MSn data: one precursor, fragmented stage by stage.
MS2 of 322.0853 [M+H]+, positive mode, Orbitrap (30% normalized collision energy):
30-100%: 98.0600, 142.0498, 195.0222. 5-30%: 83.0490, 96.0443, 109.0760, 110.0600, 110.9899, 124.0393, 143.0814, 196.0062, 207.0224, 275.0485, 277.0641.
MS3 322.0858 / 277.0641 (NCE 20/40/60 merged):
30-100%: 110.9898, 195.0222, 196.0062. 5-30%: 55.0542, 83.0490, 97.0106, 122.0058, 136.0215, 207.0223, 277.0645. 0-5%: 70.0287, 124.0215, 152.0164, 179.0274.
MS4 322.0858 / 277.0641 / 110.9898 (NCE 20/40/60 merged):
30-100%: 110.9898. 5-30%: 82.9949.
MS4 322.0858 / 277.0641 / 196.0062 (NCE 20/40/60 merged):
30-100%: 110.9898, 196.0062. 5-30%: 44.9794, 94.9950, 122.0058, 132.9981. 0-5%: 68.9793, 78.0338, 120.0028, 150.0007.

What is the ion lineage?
C14H16N3O4S+, minus CH3NO gives C13H13N2O3S+
{"formula": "C14H15N3O4S", "smiles": "c1ccc(-c2cc(C(=O)N3CCC(O)(C(N)=O)CC3)no2)s1"}
